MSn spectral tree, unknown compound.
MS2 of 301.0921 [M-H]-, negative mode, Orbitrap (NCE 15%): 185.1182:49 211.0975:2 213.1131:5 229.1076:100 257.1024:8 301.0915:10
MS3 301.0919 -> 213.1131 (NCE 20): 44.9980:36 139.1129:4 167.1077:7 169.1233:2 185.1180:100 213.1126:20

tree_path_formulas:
C13H17O8- -(C2O4)-> C11H17O4-
FORMULA	C13H18O8
CLASS	Tetracarboxylic acids and derivatives
SMILES	C=C(C(=O)O)C(CCCCCCOC(=O)C(=O)O)C(=O)O
